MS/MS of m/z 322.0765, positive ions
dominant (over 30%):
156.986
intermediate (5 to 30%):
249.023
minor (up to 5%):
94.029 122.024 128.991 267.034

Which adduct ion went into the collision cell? [M+H]+
Proposed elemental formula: C15H13ClFN3O2
Which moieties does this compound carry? amide, benzene ring, pyridine, aryl fluoride, aryl chloride
Suggested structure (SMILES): CN(C)C(=O)c1cc(NC(=O)c2cc(F)cc(Cl)c2)ccn1
MS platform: Bruker timsTOF Pro 2
Collision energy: 40 eV
